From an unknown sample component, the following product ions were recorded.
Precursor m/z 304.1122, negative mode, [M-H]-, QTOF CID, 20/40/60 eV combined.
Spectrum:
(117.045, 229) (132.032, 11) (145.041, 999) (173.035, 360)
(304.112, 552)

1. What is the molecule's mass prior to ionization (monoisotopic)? 305.1198
2. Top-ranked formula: C15H19N3O2S
3. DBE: 8
4. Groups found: amide; thioether; benzene ring; piperidine; imidazole
5. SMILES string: CSC1CCN(C(=O)Cn2c(=O)[nH]c3ccccc32)CC1
